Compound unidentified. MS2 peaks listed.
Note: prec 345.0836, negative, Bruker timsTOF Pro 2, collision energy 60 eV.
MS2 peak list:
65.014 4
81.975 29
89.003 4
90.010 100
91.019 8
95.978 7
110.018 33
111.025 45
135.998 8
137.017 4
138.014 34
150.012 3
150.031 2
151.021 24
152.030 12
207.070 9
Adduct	[M-H]-
Neutral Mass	346.0900
Fragments	151.021 C8H4FO2-; 135.998 C5H2N3S-; 111.025 C6H4FO-; 91.019 C6H3O-; 89.003 C6HO-
Formula	C16H15FN4O2S
Rdbe	11
Smiles	Cc1nsc(N2CCN(C(=O)c3ccc(O)cc3F)CC2)c1C#N
